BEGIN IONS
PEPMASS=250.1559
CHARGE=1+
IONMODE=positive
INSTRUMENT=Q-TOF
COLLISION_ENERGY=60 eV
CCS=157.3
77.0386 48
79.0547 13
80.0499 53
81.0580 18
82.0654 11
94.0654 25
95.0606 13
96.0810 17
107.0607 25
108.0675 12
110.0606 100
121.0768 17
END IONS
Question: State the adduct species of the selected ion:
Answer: [M+H]+
Question: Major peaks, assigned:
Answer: 110.0606 C6H8NO+; 107.0607 C6H7N2+; 94.0654 C6H8N+; 80.0499 C5H6N+; 77.0386 C6H5+
Question: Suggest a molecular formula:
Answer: C13H19N3O2
Question: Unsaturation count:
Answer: 6
Question: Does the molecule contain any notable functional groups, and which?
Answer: amide, primary amine, pyrrolidine
Question: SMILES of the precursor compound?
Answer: Cc1cc(CCC(=O)N2CC3CCC3(N)C2)no1
Question: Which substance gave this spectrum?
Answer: rac-1-[(1R,5S)-1-amino-3-azabicyclo[3.2.0]heptan-3-yl]-3-(5-methyl-1,2-oxazol-3-yl)propan-1-one
